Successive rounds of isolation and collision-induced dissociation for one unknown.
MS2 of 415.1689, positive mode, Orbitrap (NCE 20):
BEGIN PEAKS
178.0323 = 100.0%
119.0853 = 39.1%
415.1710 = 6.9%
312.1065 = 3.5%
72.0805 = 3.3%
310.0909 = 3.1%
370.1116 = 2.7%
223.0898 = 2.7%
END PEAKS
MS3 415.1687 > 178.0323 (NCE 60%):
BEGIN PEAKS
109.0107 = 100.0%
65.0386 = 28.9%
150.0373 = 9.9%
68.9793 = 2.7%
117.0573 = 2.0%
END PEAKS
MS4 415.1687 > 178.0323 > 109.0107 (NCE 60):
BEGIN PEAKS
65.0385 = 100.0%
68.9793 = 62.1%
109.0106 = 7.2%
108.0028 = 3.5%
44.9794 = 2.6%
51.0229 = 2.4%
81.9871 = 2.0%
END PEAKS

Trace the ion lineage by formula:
C22H27N2O4S+ -(C13H19NO3)-> C9H8NOS+ -(C3H3NO)-> C6H5S+
Adduct:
[M+H]+
What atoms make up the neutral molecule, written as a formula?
C22H26N2O4S
Class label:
Benzothiazepines
Give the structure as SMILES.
C(CN1C(=O)C(OC(C)=O)C(c2ccc(OC)cc2)Sc2ccccc21)N(C)C
Library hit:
diltiazem
